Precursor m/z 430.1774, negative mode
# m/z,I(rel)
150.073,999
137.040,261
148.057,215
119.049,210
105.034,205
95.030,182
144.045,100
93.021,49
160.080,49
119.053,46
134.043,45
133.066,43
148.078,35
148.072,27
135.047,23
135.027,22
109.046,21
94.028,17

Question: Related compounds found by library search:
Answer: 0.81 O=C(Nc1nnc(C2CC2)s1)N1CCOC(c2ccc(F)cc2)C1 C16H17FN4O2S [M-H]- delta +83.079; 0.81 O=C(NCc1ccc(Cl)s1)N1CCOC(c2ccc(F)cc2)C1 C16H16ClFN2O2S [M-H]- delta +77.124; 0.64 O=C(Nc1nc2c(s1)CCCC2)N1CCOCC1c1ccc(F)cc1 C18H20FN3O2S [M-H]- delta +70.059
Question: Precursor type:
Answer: [M+HCOO]-
Question: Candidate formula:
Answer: C21H24FN3O3
Question: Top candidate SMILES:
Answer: O=C(NCc1ccnc(OCC2CC2)c1)N1CCOC(c2ccc(F)cc2)C1
Question: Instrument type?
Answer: Bruker timsTOF Pro 2
Question: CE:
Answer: 60 eV
Question: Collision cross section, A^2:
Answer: 207.1
